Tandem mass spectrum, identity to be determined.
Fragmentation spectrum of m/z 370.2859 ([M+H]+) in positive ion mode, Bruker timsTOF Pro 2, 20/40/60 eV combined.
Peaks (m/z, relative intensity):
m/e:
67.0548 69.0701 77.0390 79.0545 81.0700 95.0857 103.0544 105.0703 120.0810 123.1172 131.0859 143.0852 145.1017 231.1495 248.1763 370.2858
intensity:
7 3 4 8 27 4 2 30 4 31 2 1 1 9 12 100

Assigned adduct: [M+H]+. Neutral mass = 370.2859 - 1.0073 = 369.2786 Da.
10 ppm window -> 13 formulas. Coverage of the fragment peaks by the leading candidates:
C20H36FN3O2 -1.4 ppm, 77%
C23H35N3O +1.7 ppm, 94%
C21H40NO2P -2.8 ppm, 76%
C16H32FN9 +5.8 ppm, 80%
The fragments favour C23H35N3O (+1.7 ppm; RDBE 8).
Assign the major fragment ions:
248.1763 C14H22N3O+, loss of C9H14
231.1495 C14H19N2O+, loss of C9H17N
123.1172 C9H15+, loss of C14H21N3O
120.0810 C8H10N+, loss of C15H26N2O
105.0703 C8H9+, loss of C15H27N3O
95.0857 C7H11+, loss of C16H25N3O
81.0700 C6H9+, loss of C17H27N3O
79.0545 C6H7+, loss of C17H29N3O
67.0548 C5H7+, loss of C18H29N3O
Structural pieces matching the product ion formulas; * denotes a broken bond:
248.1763 *NCc1cccc(CN2CCCC(C(N)=O)C2)c1
231.1495 *Cc1cccc(CN2CCCC(C(N)=O)C2)c1
123.1172 *C1C2CCCC2C1(C)C
120.0810 *Cc1cccc(CN*)c1
Assigned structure CC1(C)C2CCCC2C1NCc1cccc(CN2CCCC(C(N)=O)C2)c1; molecular formula C23H35N3O.
